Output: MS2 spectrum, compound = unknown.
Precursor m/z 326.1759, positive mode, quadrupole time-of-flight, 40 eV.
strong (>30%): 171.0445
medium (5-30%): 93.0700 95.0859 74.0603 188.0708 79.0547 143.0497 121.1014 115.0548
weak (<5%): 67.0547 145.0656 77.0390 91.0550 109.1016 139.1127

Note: [M+H]+ assumed; M = 326.1759 - 1.0073 = 325.1686 Da.
10 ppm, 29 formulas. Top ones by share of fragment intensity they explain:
C13H23N7OS +0.4 ppm, 100%
C20H23NO3 +2.6 ppm, 100%
C15H24ClN5O +5.2 ppm, 95%
Tied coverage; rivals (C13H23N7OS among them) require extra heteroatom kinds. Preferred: C20H23NO3, +2.6 ppm, RDBE 10.
Going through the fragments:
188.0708 C11H10NO2+, loss of C9H14O
171.0445 C11H7O2+, loss of C9H17NO
95.0859 C7H11+, loss of C13H13NO3
93.0700 C7H9+, loss of C13H15NO3
74.0603 C3H8NO+, loss of C17H16O2
Record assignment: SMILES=O=C(NC1CCOC2(CCCC2)C1)c1ccc2ccccc2c1O; formula=C20H23NO3
